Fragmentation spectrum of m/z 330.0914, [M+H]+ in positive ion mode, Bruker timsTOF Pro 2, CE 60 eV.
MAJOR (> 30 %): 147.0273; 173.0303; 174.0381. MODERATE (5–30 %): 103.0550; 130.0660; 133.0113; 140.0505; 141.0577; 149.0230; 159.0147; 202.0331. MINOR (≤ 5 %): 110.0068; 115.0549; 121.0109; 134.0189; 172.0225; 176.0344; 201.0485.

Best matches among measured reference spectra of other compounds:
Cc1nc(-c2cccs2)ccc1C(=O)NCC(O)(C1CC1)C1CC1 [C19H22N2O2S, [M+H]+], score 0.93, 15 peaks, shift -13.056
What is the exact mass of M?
329.0834
Possible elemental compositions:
C16H15N3O3S (+2.2 ppm), C10H17F2N3O5S (-4.8 ppm), C12H21ClFNO4S (-6.9 ppm); 71 CHNOPSFCl formulas within 10 ppm
So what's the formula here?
C16H15N3O3S
Formula, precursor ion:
C16H16N3O3S+
Fragment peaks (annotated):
202.0331 C11H8NOS+; 174.0381 C10H8NS+; 173.0303 C10H7NS+
What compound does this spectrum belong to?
N-(2,6-dioxopiperidin-3-yl)-2-methyl-6-(thiophen-2-yl)pyridine-3-carboxamide
Structure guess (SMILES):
Cc1nc(-c2cccs2)ccc1C(=O)NC1CCC(=O)NC1=O
